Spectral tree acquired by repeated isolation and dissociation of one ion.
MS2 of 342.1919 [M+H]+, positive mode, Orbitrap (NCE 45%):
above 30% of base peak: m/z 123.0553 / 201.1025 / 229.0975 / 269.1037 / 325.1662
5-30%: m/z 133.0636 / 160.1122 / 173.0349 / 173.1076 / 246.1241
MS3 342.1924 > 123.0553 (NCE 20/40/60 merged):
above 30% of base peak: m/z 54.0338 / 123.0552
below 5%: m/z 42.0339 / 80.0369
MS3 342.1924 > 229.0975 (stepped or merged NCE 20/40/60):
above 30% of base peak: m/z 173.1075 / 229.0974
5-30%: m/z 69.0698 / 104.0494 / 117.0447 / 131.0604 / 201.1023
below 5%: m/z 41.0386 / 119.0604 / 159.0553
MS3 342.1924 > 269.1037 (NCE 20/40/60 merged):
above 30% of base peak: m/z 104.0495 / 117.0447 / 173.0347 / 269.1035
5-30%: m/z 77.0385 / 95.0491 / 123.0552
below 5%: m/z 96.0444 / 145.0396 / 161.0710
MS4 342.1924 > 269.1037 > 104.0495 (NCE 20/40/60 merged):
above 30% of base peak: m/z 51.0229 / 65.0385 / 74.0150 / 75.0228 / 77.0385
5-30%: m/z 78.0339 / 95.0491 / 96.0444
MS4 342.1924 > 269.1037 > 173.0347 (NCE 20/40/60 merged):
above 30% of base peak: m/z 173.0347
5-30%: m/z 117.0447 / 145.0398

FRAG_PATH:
C18H24N5O2+ -(C12H17N3O)-> C6H7N2O+
C18H24N5O2+ -(C5H11N3)-> C13H13N2O2+
C18H24N5O2+ -(C4H11N)-> C14H13N4O2+ -(C7H7N3O2)-> C7H6N+
C18H24N5O2+ -(C4H11N)-> C14H13N4O2+ -(C5H8N2)-> C9H5N2O2+
Chemical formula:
C18H23N5O2
Structure, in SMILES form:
c1c(NC(=O)c2cc(C)nn2C)ccc(C(N)=O)c1N1CCCCC1
